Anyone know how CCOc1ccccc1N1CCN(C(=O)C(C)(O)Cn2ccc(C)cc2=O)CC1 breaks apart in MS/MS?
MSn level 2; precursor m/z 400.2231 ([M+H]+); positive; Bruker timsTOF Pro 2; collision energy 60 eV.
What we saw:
x: [166.0869, 110.0602, 92.0496, 123.0681, 124.0758, 148.0757, 94.0654]
relInt: [100, 65, 7, 6, 5, 3, 2]
annotation: ["C9H12NO2+", "C6H8NO+", "C6H6N+", "C7H9NO+", "C7H10NO+", "C9H10NO+", "C6H8N+"]
